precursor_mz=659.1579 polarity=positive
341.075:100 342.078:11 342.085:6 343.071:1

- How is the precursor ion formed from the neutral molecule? [2M+Na]+
- What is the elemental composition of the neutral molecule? C13H16F2N2O3S
- MS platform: Bruker timsTOF Pro 2
- Collision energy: 20 eV
- CCS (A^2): 228.2
